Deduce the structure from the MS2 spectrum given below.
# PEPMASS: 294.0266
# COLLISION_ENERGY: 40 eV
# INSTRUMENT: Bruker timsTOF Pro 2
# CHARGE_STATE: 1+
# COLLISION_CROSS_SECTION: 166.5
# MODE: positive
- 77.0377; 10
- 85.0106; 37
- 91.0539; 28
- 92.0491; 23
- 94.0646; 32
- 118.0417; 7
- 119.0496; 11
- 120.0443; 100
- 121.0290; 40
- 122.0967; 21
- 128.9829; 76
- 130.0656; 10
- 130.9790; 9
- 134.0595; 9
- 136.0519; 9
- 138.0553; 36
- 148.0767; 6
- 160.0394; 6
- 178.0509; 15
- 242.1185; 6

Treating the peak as [M+H]+ leaves a neutral of 294.0266 - 1.0073 = 293.0193 Da.
formula_candidates=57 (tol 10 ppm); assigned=C13H11NO3S2; error=+4.4 ppm; rdbe=9
Product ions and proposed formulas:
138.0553 C7H8NO2+, loss of C6H4OS2
128.9829 C5H5S2+, loss of C8H7NO3
121.0290 C7H5O2+, loss of C6H7NOS2
120.0443 C7H6NO+, loss of C6H6O2S2
94.0646 C6H8N+, loss of C7H4O3S2
92.0491 C6H6N+, loss of C7H6O3S2
85.0106 C4H5S+, loss of C9H7NO3S
Formula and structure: C13H11NO3S2; O=C(CSc1cccs1)Nc1ccc(C(=O)O)cc1
